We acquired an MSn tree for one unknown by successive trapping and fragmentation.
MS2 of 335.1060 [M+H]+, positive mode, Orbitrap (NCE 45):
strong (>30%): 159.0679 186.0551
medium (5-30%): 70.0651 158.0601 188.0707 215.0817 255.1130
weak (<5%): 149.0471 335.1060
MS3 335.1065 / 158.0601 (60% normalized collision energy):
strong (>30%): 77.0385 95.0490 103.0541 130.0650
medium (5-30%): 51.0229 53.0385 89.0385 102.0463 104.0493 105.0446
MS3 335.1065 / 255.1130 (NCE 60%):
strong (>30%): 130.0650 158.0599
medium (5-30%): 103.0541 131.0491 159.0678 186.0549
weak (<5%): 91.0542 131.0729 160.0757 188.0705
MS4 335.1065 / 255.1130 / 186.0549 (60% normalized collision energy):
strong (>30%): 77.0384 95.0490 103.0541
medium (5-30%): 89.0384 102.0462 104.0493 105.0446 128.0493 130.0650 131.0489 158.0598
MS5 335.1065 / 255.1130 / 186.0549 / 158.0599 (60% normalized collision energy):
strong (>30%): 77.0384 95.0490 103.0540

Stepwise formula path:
C16H19N2O4S+, minus C6H11NO3S gives C10H8NO+
C16H19N2O4S+, minus CH4O2S gives C15H15N2O2+, minus C4H7N gives C11H8NO2+, minus CO gives C10H8NO+
FORMULA: C16H18N2O4S
SMILES: n1c(-c2ccco2)ccc(C(=O)N2CCC(S(C)(=O)=O)C2)c1C
